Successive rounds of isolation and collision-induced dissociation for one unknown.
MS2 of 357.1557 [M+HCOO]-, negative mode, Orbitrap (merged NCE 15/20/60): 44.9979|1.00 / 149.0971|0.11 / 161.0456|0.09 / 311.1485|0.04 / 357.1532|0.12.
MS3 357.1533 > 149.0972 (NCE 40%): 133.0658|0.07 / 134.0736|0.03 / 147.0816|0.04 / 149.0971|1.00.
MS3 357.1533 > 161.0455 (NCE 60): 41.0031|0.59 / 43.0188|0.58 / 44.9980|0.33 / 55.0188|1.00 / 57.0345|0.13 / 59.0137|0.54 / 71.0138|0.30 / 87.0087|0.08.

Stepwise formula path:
C17H25O8- -(C7H12O7)-> C10H13O-
C17H25O8- -(C11H16O3)-> C6H9O5-
FORMULA: C16H24O6
CLASS: Prenol lipids / Terpene glycosides
NAME: Thymol beta-D-glucopyranoside
SMILES: Cc1ccc(C(C)C)c(OC2OC(CO)C(O)C(O)C2O)c1
